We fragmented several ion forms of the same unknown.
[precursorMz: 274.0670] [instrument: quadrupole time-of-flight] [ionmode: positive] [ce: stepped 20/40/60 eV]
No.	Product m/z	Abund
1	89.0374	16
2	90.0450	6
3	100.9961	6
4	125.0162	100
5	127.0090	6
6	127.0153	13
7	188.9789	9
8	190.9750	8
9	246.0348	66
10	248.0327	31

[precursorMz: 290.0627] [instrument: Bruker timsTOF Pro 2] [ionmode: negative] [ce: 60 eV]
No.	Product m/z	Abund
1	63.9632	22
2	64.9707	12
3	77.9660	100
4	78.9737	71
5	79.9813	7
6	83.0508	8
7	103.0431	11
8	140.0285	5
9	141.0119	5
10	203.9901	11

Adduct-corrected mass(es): 291.0703 from 274.0670 as [M+H-H2O]+, 291.0700 from 290.0627 as [M-H]-.
- What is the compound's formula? C12H18ClNO3S
- Top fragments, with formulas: from the [M-H]- precursor, 203.9901 C7H7ClNO2S-; 78.9737 HNO2S-; 77.9660 NO2S-; 64.9707 HO2S-; 63.9632 O2S-
- Canonical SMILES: CCC(CCO)NS(=O)(=O)c1cccc(Cl)c1C
